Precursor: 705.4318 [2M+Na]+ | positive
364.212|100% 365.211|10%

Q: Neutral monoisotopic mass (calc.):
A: 341.2216
Q: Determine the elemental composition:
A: C19H27N5O
Q: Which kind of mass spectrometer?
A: Bruker timsTOF Pro 2
Q: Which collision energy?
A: 40 eV
Q: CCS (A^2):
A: 282.9
